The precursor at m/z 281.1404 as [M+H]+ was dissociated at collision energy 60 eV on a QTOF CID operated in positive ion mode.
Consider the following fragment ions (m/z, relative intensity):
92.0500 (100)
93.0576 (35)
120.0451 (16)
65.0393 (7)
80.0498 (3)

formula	C16H16N4O
smiles	Cc1ncccc1C(=O)N(CCC#N)Cc1cccnc1
